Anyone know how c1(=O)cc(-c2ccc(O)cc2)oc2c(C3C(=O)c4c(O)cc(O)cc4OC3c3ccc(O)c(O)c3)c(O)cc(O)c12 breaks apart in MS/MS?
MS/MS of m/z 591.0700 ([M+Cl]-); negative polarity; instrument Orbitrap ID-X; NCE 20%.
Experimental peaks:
429.0597|100
555.0919|17 C30H19O11-
403.0805|7
151.0031|6 C7H3O4-
125.0239|4 C6H5O3-
